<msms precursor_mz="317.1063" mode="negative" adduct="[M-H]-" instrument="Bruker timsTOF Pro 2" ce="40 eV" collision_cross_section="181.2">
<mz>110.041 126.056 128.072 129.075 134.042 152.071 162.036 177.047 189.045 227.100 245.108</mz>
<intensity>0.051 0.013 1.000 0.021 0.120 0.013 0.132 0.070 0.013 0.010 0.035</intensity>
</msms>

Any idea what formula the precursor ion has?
C15H14FN4O3-
Mass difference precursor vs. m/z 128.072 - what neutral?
C9H4FN3O
What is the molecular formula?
C15H15FN4O3
Translate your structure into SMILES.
CC1(C(=O)O)CCN(C(=O)c2cn(-c3ccc(F)cc3)nn2)C1
